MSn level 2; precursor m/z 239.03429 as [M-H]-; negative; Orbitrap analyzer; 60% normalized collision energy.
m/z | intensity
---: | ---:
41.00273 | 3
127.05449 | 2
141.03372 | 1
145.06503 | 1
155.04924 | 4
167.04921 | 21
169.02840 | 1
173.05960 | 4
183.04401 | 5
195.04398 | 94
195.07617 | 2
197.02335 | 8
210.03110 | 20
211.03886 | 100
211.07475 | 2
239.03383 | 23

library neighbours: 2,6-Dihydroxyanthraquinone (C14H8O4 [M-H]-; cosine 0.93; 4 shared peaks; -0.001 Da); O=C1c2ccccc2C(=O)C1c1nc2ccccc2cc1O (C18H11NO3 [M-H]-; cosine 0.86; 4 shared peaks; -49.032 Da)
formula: C14H8O4
fragments: 211.03886 C13H7O3-; 210.03110 C13H6O3-; 195.04398 C13H7O2-; 183.04401 C12H7O2-; 167.04921 C12H7O-
class: Benzenoids / Anthracenes
name: Xanthopurpurin
smiles: O=C1c2ccccc2C(=O)c2c(O)cc(O)cc21
reported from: Rubia tinctorum, Rubia yunnanensis, Rubia wallichiana, Rubia cordifolia, among others
